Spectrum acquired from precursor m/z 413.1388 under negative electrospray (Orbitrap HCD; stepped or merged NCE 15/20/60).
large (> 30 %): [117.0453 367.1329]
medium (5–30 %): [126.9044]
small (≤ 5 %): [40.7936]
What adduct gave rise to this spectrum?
[M+HCOO]-
MolecularFormula:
C20H21ClN4O
What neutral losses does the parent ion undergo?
CH2O2 (formic acid from the adduct) to 367.1329
Anyone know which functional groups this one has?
amide, aniline nitrogen, benzene ring, pyridine, pyrrolidine, aryl chloride
Structure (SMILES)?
Cc1ccc(Cl)cc1N1CCC(CNC(=O)c2c[nH]c3ncccc23)C1
